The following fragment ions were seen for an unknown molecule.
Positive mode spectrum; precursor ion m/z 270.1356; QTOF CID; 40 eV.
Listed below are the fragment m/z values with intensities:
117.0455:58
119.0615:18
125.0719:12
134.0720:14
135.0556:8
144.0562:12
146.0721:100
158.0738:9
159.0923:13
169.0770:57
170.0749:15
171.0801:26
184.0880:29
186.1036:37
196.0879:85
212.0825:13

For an [M+H]+ ion, the uncharged species has mass 270.1356 - 1.0073 = 269.1283 Da.
At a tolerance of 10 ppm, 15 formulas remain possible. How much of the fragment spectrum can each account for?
C11H16FN5O2 -1.8 ppm, 66%
C14H15N5O +2.5 ppm, 97%
C12H20N3O2P -3.7 ppm, 49%
C14H15N5O accounts for the largest share of fragment intensity and is selected (+2.5 ppm, RDBE 10).
Can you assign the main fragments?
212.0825 C12H10N3O+, loss of C2H6N2
186.1036 C11H12N3+, loss of C3H4N2O
184.0880 C11H10N3+, loss of C3H6N2O
169.0770 C11H9N2+, loss of C3H7N3O
159.0923 C10H11N2+, loss of C4H5N3O
146.0721 C8H8N3+, loss of C6H8N2O
134.0720 C7H8N3+, loss of C7H8N2O
119.0615 C7H7N2+, loss of C7H9N3O
117.0455 C7H5N2+, loss of C7H11N3O
We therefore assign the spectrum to Cc1noc(C2CCN(c3nccc(C)c3C#N)C2)n1, a compound of formula C14H15N5O.
